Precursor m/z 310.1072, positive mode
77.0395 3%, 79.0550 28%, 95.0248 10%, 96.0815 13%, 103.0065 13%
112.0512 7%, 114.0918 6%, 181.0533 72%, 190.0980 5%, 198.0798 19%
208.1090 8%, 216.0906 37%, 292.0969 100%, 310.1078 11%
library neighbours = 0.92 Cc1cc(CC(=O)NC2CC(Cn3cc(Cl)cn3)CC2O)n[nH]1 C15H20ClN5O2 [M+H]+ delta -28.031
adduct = [M+H]+
neutral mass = 309.0993
formula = C13H16ClN5O2
groups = amide, alcohol, pyrazole, aryl chloride
smiles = O=C(NC1CC(Cn2cc(Cl)cn2)CC1O)c1cn[nH]c1
name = rac-N-[(1R,2R)-4-[(4-chloro-1H-pyrazol-1-yl)methyl]-2-hydroxycyclopentyl]-1H-pyrazole-4-carboxamide
instrument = Bruker timsTOF Pro 2
collision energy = 20 eV
ccs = 172.2
